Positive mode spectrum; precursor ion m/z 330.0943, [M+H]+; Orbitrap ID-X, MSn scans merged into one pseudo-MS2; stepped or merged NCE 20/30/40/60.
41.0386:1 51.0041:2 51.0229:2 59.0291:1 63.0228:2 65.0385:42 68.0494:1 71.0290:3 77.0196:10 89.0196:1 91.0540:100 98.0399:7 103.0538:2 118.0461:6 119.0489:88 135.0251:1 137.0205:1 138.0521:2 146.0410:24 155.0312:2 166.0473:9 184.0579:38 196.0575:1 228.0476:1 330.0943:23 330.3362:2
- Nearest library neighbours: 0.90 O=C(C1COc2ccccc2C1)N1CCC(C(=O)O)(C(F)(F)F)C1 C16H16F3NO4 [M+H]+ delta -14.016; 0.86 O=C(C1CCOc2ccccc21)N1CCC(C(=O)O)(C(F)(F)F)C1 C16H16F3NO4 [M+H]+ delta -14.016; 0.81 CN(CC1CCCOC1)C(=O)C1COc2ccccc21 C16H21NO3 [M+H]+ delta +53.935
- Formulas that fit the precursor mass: C13H11N7O4 (-0.7 ppm), C15H14F3NO4 (-1.4 ppm), C15H18Cl2FN3 (+2.6 ppm), C10H17F6NO2S (-4.2 ppm); 34 CHNOPSFCl formulas within 5 ppm
- From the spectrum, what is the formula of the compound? C15H14F3NO4
- Exercise: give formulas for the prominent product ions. 184.0579 C6H9F3NO2+; 146.0410 C6H6F2NO+; 119.0489 C8H7O+; 91.0540 C7H7+; 65.0385 C5H5+
- Hallmark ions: 91.0540 = benzyl/tropylium
- Which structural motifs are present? carboxylic acid, amide, benzene ring, pyrrolidine, trifluoromethyl
- Structure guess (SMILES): O=C(C1COc2ccccc21)N1CCC(C(=O)O)(C(F)(F)F)C1
